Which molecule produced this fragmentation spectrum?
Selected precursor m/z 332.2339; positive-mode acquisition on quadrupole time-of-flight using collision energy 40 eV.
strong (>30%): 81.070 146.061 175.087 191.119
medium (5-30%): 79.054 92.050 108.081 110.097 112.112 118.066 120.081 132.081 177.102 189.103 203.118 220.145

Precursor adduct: [M+H]+. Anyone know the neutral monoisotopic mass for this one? 331.2260. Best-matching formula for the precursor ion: C19H30N3O2+. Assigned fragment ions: 191.119 C11H15N2O+; 146.061 C9H8NO+; 81.070 C6H9+. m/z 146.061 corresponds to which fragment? C9H8NO+. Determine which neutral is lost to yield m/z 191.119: C8H15NO. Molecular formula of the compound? C19H29N3O2. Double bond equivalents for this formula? 7. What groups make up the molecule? lactam; methoxy; secondary amine; pyridine. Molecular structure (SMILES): CCN1C(=O)CC(CNC2CCC(OC)CC2)C1c1cccnc1.
